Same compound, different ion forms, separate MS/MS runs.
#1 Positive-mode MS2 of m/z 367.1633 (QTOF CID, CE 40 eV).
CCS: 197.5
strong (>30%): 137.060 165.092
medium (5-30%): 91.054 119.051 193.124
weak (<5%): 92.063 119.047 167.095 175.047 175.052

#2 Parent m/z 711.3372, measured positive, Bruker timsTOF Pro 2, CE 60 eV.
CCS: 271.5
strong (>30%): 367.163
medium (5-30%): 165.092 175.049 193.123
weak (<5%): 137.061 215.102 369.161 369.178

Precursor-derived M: 344.1741 from 367.1633 as [M+Na]+, 344.1740 from 711.3372 as [2M+Na]+.
Formula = C19H24N2O4
Fragments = from the [2M+Na]+ precursor, 367.163 C19H24N2NaO4+; 193.123 C12H17O2+; 175.049 C7H8N2NaO2+; 165.092 C10H13O2+
Smiles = CCOc1ccc(C(C)NC(=O)c2coc(C3CC3)n2)cc1OCC
